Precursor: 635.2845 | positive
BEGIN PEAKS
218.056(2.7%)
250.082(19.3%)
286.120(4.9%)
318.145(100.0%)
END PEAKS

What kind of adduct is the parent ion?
[2M+H]+
Write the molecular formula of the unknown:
C16H19N3O4
Interpreted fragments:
318.145 C16H20N3O4+; 286.120 C15H16N3O3+; 250.082 C11H12N3O4+
SMILES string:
COC(=O)c1n[nH]c2ccc(NC(=O)COC3CCCC3)cc12
Instrument:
Bruker timsTOF Pro 2
Which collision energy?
20 eV
CCS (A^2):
277.4
